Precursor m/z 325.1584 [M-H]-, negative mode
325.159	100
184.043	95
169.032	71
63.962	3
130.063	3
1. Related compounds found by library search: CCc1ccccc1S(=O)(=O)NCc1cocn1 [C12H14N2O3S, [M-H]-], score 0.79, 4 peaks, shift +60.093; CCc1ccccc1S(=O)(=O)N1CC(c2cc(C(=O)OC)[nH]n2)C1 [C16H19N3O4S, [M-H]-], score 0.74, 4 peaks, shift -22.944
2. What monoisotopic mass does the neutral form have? 326.1664
3. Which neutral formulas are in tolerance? C11H27ClN6OS (+0.4 ppm), C16H26N2O3S (-2.3 ppm), C13H27FN2O4S (-5.8 ppm), C16H26ClF3O (+10.0 ppm); 39 CHNOPSFCl formulas within 10 ppm
4. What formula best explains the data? C16H26N2O3S
5. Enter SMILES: O=S(=O)(NCCCC(=O)N(CC)CC)c1ccc(C)cc1C
6. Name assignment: 4-(2,4-dimethylbenzenesulfonamido)-N,N-diethylbutanamide
7. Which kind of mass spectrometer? Bruker timsTOF Pro 2
8. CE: 20/40/60 eV combined
9. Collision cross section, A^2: 180.9
